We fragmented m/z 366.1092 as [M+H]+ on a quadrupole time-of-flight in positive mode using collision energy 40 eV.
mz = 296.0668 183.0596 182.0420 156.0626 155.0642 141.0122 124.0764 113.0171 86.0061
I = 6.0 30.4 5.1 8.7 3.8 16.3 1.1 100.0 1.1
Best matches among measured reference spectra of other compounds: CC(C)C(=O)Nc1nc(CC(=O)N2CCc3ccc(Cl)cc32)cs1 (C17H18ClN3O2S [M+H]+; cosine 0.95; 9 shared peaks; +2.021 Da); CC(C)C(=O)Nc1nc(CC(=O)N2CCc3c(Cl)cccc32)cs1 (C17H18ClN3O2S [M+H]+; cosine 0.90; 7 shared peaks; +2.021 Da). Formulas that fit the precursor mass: C17H17F2N3O2S (+2.7 ppm), C11H19F4N3O4S (-3.6 ppm), C14H16ClN7O3 (+4.4 ppm), C10H21ClFN3O8 (+4.9 ppm), C16H19N3O5S (-7.2 ppm); 114 CHNOPSFCl formulas within 10 ppm. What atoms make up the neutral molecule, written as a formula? C17H17F2N3O2S. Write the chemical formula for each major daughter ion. 296.0668 C13H12F2N3OS+, 182.0420 C9H6F2NO+, 156.0626 C8H8F2N+, 141.0122 C5H5N2OS+, 113.0171 C4H5N2S+. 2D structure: CC(C)C(=O)Nc1nc(CC(=O)N2CCc3c(F)cc(F)cc32)cs1.
